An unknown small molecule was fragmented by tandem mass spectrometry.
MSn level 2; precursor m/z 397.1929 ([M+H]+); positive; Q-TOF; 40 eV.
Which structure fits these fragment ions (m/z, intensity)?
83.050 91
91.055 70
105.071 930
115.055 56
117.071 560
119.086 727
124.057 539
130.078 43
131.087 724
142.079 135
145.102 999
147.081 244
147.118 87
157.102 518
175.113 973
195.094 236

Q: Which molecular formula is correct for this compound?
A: C23H25FN2O3
Q: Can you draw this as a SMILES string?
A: Cc1ccc(C2(C(=O)NC3CCN(c4ccccc4F)C3=O)CCOCC2)cc1
